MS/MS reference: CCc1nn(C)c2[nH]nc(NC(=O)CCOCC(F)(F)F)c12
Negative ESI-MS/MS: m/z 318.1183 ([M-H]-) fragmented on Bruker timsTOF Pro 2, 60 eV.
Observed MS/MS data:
over 30%	134.0603; 119.0368
5 to 30%	149.0837
up to 5%	147.0671; 68.9957; 79.0308; 135.0585; 120.0545
Collision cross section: 174.5
